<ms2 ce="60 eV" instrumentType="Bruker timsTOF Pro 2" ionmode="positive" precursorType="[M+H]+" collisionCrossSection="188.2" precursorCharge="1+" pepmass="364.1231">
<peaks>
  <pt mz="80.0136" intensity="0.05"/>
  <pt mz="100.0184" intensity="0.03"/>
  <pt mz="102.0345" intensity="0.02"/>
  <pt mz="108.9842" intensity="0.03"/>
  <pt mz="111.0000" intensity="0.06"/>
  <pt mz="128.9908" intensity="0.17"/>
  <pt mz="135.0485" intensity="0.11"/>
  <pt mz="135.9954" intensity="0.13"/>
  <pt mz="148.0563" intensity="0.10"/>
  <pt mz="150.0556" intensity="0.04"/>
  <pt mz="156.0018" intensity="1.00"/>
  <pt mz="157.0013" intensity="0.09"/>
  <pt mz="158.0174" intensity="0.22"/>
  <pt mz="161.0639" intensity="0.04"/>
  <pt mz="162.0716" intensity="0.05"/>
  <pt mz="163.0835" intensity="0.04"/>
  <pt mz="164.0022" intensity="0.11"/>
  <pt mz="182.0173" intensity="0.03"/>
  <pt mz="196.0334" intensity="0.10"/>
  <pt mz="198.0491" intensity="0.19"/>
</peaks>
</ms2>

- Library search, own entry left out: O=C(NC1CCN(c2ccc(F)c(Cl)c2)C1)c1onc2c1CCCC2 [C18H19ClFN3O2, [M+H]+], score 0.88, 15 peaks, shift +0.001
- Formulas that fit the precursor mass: C13H16F3N5O4 (+1.1 ppm), C18H19ClFN3O2 (+2.3 ppm), C16H27ClNO2PS (-8.4 ppm), C17H27Cl2NOS (-8.9 ppm); 94 CHNOPSFCl formulas within 10 ppm
- Which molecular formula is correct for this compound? C18H19ClFN3O2
- Proposed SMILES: c1(N2CCC(NC(=O)c3onc4c3CCCC4)C2)ccc(Cl)cc1F
